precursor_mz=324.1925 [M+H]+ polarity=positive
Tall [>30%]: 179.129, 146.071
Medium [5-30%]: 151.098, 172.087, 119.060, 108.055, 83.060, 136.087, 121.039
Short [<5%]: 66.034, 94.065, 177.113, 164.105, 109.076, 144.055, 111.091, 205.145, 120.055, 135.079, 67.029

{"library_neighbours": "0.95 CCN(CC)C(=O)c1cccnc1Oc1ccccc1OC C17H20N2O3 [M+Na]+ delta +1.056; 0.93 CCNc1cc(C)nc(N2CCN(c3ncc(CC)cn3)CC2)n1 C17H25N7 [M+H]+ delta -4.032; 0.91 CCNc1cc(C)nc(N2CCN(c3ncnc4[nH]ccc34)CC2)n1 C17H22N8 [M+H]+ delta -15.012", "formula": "C17H21N7", "fragments": "179.129 C9H15N4+, 151.098 C7H11N4+, 146.071 C8H8N3+", "smiles": "CCNc1cc(C)nc(N2CCN(c3cc(C#N)ccn3)CC2)n1", "instrument": "Orbitrap ID-X", "collision_energy": "NCE 60%"}
